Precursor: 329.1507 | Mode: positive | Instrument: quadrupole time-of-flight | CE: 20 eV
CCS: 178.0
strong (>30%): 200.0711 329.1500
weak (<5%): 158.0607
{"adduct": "[M+H]+", "candidate_formulas": "C11H26ClN4O3P (+1.0 ppm), C18H20N2O4 (+3.4 ppm), C9H25N6O3PS (-3.7 ppm); 50 CHNOPSFCl formulas within 10 ppm", "formula": "C18H20N2O4", "smiles": "O=C(O)C1CCCN(C(=O)CCc2ncc(-c3ccccc3)o2)C1"}
